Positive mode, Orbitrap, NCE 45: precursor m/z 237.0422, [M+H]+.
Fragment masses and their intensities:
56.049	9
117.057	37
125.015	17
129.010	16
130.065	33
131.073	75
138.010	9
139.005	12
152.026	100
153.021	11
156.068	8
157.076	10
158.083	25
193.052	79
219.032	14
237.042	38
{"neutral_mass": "236.0353", "formula": "C11H9ClN2O2", "fragments": "219.032 C11H8ClN2O+; 193.052 C10H10ClN2+; 158.083 C10H10N2+; 157.076 C10H9N2+; 156.068 C10H8N2+; 125.015 C7H6Cl+", "diagnostic_ions": "125.015 = chlorobenzyl", "smiles": "C(=O)(O)c1cnn(-c2cccc(Cl)c2)c1C"}
